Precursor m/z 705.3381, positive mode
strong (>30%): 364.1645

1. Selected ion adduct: [2M+Na]+
2. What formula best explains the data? C19H23N3O3
3. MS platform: Bruker timsTOF Pro 2
4. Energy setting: 20/40/60 eV combined
5. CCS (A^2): 262.4
